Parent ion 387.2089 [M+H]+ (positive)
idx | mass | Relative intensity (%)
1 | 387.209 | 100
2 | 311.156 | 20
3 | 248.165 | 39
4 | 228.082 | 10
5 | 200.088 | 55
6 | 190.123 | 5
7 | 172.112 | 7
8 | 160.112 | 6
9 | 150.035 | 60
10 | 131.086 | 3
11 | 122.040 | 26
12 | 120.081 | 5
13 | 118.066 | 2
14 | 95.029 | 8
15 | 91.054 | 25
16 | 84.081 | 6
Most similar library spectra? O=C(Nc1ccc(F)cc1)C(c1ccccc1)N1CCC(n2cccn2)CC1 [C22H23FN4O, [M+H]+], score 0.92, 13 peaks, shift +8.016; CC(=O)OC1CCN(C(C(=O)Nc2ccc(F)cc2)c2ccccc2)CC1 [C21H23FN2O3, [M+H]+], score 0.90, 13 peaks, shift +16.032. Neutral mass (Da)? 386.2006. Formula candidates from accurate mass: C22H27FN2O3 (+2.7 ppm), C17H33F3N2S2 (-5.4 ppm), C18H36Cl2O4 (+6.6 ppm), C16H32ClFN2O5 (+8.4 ppm), C12H31ClN8O2S (+9.6 ppm); 72 CHNOPSFCl formulas within 10 ppm. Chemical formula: C22H27FN2O3. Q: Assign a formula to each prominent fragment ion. 248.165 C15H22NO2+, 200.088 C13H11FN+, 150.035 C8H5FNO+, 122.040 C7H5FN+, 91.054 C7H7+. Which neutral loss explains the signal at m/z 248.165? C7H6FNO. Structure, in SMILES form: O=C(Nc1ccc(F)cc1)C(c1ccccc1)N1CCC(OCCCO)CC1. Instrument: Bruker timsTOF Pro 2. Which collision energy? stepped 20/40/60 eV. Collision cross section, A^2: 198.8.
